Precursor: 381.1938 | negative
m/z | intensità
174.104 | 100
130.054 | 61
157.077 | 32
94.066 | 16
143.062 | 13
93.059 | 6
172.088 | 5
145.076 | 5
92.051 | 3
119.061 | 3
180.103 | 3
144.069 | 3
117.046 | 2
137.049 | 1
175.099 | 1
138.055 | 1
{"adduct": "[M-H]-", "neutral_mass": "382.2005", "candidate_formulas": "C21H26N4O3 (+1.5 ppm), C11H27FN10O2S (-3.3 ppm), C16H32F2N4S2 (-6.7 ppm), C17H30N6S2 (+9.8 ppm); 61 CHNOPSFCl formulas within 10 ppm", "formula": "C21H26N4O3", "precursor_ion": "C21H25N4O3-", "groups": "ester; amide; benzene ring; imidazole", "smiles": "Cc1[nH]c(C(=O)NCCCc2nc3ccccc3[nH]2)c(C)c1C(=O)OC(C)C", "instrument": "Bruker timsTOF Pro 2", "collision_energy": "60 eV", "ccs": "201.9"}
